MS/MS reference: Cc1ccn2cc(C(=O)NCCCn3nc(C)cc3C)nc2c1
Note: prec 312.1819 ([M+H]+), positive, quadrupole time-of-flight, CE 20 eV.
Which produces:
312.1823 939 C17H22N5O+
216.1138 999 C12H14N3O+
188.0826 90 C10H10N3O+
159.0558 44 C9H7N2O+
137.1077 145 C8H13N2+
Ion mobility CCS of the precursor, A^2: 177.4
